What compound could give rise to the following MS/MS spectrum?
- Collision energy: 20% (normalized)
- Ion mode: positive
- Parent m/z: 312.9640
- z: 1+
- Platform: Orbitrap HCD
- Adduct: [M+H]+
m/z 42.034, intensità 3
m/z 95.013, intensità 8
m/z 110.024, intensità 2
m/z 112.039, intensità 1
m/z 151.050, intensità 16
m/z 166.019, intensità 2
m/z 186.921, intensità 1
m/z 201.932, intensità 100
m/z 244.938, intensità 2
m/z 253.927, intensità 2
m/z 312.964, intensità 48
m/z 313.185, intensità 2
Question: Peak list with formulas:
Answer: 201.932 C6H5BrNS+; 151.050 C7H7N2O2+; 95.013 C5H3O2+
Question: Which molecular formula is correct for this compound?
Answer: C11H9BrN2O2S
Question: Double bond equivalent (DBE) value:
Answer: 8
Question: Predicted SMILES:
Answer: CC(=NNC(=O)c1ccco1)c1ccc(Br)s1
